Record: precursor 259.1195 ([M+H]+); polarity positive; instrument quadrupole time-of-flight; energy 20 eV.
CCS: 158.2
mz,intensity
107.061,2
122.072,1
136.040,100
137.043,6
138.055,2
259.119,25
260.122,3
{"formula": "C13H14N4O2", "groups": "amide; methoxy; pyridine; pyrazole", "smiles": "N1(C(=O)c2cccnc2OC)CCc2[nH]ncc2C1", "name": "2-methoxy-3-{1H,4H,5H,6H,7H-pyrazolo[4,3-c]pyridine-5-carbonyl}pyridine"}
